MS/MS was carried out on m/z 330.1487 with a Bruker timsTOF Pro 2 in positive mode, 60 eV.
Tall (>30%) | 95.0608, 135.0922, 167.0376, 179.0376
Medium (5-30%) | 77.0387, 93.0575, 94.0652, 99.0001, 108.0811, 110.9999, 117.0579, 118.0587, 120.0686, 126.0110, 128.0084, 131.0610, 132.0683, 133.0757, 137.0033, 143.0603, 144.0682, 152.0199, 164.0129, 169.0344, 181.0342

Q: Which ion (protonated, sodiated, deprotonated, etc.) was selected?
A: [M+H]+
Q: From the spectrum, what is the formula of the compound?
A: C17H20ClN5
Q: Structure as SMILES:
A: Cn1cc(C2CCCN2Cc2nc3cc(Cl)ccc3n2C)cn1
